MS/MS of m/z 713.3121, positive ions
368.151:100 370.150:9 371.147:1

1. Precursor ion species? [2M+Na]+
2. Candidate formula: C16H27NO5S
3. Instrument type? Bruker timsTOF Pro 2
4. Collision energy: 20 eV
5. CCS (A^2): 268.2
